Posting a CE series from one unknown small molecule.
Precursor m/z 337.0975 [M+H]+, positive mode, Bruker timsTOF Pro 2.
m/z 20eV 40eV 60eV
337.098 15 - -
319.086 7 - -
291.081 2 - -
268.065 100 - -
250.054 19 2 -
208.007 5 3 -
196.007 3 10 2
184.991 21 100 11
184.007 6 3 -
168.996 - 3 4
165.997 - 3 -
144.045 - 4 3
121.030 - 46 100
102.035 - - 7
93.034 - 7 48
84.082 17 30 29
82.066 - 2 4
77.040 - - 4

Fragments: 268.065 C12H14NO4S+, 250.054 C12H12NO3S+, 196.007 C8H6NO3S+, 93.034 C6H5O+, 84.082 C5H10N+
Formula: C14H16N4O4S
Name: 2-{[3-(1H-1,2,3-triazol-1-yl)piperidin-1-yl]sulfonyl}benzoic acid
Smiles: O=C(O)c1ccccc1S(=O)(=O)N1CCCC(n2ccnn2)C1
